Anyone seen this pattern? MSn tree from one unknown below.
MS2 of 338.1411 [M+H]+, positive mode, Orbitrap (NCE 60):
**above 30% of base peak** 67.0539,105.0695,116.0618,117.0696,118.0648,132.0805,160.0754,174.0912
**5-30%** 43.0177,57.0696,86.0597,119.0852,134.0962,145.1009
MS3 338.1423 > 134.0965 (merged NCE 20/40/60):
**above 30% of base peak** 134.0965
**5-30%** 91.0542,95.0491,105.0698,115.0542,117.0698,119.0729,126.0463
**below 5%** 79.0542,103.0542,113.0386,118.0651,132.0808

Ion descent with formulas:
C17H24NO4S+ -(C8H12O4S)-> C9H12N+
{"formula": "C17H23NO4S", "smiles": "CC(C(=O)N1CCc2ccccc2C1)S(=O)(=O)C1CCOCC1"}
